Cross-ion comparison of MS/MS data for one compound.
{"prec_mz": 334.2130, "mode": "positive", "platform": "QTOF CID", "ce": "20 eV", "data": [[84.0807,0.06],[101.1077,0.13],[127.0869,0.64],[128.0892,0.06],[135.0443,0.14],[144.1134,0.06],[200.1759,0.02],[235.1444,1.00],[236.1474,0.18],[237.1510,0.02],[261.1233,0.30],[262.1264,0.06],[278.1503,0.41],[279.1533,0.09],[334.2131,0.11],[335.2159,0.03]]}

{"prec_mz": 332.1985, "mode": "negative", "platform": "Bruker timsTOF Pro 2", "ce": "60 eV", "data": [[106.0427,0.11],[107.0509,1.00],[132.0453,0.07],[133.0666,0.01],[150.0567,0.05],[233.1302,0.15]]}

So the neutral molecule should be 333.2057 from 334.2130 as [M+H]+, 333.2058 from 332.1985 as [M-H]-.
Elemental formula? C18H27N3O3. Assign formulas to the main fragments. from the [M-H]- precursor, 233.1302 C13H17N2O2-; 150.0567 C8H8NO2-; 132.0453 C8H6NO-; 107.0509 C7H7O-. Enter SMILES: C1(NC(=O)c2cccc(C)c2O)CCN(C(=O)NC(C)(C)C)CC1. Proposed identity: N-tert-butyl-4-(2-hydroxy-3-methylbenzamido)piperidine-1-carboxamide.
